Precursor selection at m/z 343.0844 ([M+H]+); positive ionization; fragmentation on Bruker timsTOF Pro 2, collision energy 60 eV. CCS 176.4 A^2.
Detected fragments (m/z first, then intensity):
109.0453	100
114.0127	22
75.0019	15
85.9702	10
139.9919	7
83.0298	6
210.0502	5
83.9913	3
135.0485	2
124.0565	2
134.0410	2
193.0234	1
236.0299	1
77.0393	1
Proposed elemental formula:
C14H13F3N4OS
Functional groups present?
urea; benzene ring; aryl fluoride
Structure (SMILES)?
c1(F)ccccc1Cc1nnc(NC(=O)NC2(C(F)F)CC2)s1
Record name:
3-[1-(difluoromethyl)cyclopropyl]-1-{5-[(2-fluorophenyl)methyl]-1,3,4-thiadiazol-2-yl}urea
